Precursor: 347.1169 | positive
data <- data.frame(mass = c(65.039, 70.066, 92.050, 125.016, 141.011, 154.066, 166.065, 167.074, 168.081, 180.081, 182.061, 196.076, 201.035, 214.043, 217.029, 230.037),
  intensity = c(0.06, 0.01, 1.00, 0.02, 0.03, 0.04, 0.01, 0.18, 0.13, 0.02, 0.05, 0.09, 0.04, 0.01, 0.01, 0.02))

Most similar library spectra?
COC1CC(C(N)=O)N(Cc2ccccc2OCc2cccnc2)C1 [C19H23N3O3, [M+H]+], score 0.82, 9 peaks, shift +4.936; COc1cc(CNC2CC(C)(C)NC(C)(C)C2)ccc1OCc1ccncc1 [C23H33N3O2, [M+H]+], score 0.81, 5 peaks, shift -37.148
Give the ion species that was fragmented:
[M+H]+
Candidate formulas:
C17H24Cl2O3 (-1.8 ppm), C18H19ClN2O3 (+3.5 ppm), C14H23ClF3O2P (+5.8 ppm), C9H18F3N6O3P (-9.8 ppm), C12H24Cl2N2O5 (+9.8 ppm); 91 CHNOPSFCl formulas within 10 ppm
Molecular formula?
C18H19ClN2O3
Seeing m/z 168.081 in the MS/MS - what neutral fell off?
C6H10ClNO3
Substructures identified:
carboxylic acid, tertiary amine, benzene ring, pyridine, pyrrolidine, aryl chloride
Report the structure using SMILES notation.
O=C(O)C1CCCN1Cc1cc(Cl)ccc1OCc1cccnc1
MS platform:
Bruker timsTOF Pro 2
Collision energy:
60 eV
